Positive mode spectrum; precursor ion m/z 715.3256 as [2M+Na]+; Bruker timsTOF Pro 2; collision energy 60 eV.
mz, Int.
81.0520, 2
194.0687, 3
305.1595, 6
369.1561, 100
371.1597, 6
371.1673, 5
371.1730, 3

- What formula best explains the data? C22H22N2O2
- How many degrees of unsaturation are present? 13
- Assigned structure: O=C(NC1CCCC(c2ccccc2)C1)c1cc2ccccc2c(=O)[nH]1
